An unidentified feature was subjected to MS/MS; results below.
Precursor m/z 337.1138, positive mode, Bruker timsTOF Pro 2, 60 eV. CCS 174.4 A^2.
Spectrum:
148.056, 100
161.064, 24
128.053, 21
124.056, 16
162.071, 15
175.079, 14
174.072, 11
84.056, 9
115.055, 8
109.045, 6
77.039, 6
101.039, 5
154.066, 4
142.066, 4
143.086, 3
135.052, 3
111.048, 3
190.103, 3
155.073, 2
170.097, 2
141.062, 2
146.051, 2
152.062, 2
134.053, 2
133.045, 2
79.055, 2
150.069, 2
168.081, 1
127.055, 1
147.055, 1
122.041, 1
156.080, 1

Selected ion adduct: [M+H]+. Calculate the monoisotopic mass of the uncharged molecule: 336.1056. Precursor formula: C15H18FN4O2S+. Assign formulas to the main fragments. 174.072 C11H9FN+; 162.071 C10H9FN+; 148.056 C9H7FN+; 124.056 C7H7FN+; 84.056 C3H6N3+. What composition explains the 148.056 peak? C9H7FN+. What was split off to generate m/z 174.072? C4H9N3O2S. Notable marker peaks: 109.045 = fluorobenzyl. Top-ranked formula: C15H17FN4O2S. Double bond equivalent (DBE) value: 9. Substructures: aniline nitrogen; sulfonamide; benzene ring; aryl fluoride. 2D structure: Cn1cc(S(=O)(=O)N2CC3(CCCC3)c3cccc(F)c32)nn1.
